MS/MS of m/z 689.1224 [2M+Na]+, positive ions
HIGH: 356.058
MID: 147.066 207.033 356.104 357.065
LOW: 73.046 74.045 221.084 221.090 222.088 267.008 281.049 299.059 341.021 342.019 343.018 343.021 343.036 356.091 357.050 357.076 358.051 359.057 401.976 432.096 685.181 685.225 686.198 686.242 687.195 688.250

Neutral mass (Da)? 333.0682
Empirical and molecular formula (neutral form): C13H16FNO6S
Total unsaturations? 6
Compound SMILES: COc1ccc(F)cc1S(=O)(=O)NC(C(=O)O)C1CCOC1
Which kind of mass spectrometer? Bruker timsTOF Pro 2
CE: stepped 20/40/60 eV
Collision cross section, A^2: 240.6
